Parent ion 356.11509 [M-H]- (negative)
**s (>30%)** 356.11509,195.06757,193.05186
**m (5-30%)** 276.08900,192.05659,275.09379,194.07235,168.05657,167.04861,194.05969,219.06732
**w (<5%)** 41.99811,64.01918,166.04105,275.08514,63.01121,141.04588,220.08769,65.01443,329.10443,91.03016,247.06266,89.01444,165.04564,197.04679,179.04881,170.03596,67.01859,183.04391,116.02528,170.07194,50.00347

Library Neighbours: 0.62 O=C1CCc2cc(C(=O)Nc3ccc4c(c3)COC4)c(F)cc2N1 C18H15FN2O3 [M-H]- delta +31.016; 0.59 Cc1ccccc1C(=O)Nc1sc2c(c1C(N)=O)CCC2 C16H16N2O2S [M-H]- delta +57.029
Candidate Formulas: C12H25ClFN5S2 (-0.1 ppm), C20H15N5O2 (-0.6 ppm), C13H20F4N3O2P (-1.6 ppm), C15H16ClN9 (+1.8 ppm), C9H18ClF2N9O2 (-4.6 ppm); 36 CHNOPSFCl formulas within 5 ppm
Formula: C20H15N5O2
Rdbe: 16
Smiles: C#CCNC(=O)c1cc(-c2cccnc2)nc2c1cnn2Cc1ccco1
Instrument: Orbitrap ID-X, MSn scans merged into one pseudo-MS2
Collision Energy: NCE 20/30/40/45/60 merged
